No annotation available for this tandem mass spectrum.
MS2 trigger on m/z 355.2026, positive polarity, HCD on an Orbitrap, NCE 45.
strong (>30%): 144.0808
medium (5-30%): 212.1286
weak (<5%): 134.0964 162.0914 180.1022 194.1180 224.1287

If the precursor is [M+H]+, then M = 355.2026 - 1.0073 = 354.1953 Da.
The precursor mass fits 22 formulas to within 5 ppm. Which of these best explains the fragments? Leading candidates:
C18H27FN2O4 -0.5 ppm, 100%
C14H26N8OS +0.8 ppm, 100%
C21H26N2O3 +2.8 ppm, 100%
Parsimony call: C21H26N2O3 (+2.8 ppm, RDBE 10) beats C18H27FN2O4, which covers the fragments equally but needs more heteroatom kinds.
What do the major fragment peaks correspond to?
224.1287 C12H18NO3+, loss of C9H9N
212.1286 C11H18NO3+, loss of C10H9N
194.1180 C11H16NO2+, loss of C10H11NO
144.0808 C10H10N+, loss of C11H17NO3
Chemotaxonomic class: Yohimbine alkaloids
Known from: Catharanthus roseus, Rauvolfia serpentina, Uncaria callophylla and others
All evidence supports C21H26N2O3 with the connectivity COC(=O)C1C(O)CCC2CN3CCc4c([nH]c5ccccc45)C3CC21.
